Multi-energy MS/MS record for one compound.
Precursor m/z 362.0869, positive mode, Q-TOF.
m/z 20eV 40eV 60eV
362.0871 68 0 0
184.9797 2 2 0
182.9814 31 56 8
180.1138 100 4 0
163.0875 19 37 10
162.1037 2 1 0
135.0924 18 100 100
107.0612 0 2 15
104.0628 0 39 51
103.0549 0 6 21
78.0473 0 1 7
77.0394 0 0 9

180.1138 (C9H14N3O+) dominates at low energy and 135.0924 (C8H11N2+) at high energy.
- Which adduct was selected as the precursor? [M+H]+
- What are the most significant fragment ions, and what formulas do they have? 182.9814 C8H8Br+; 180.1138 C9H14N3O+; 163.0875 C9H11N2O+; 135.0924 C8H11N2+; 107.0612 C6H7N2+; 104.0628 C8H8+; 103.0549 C8H7+
- Proposed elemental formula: C17H20BrN3O
- Can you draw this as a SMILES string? CC(NC(=O)Cc1n[nH]c2c1CCCC2)c1ccccc1Br
- Record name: N-[1-(2-bromophenyl)ethyl]-2-(4,5,6,7-tetrahydro-1H-indazol-3-yl)acetamide
